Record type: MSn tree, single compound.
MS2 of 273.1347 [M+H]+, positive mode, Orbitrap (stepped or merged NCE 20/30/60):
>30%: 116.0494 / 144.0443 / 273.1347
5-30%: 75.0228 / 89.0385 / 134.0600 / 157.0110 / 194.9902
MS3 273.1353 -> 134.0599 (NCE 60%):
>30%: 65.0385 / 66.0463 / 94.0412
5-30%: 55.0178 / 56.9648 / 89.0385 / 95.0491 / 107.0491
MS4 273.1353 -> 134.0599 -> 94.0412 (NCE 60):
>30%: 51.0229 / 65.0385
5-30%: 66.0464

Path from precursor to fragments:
C14H17N4O2+ -(C6H9N3O)-> C8H8NO+ -(C2H2N)-> C6H6O+
1. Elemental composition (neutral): C14H16N4O2
2. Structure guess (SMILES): COC1CCN(C(=O)c2cccc(-n3ccnn3)c2)C1
3. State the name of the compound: 1-{3-[(3R)-3-methoxypyrrolidine-1-carbonyl]phenyl}-1H-1,2,3-triazole
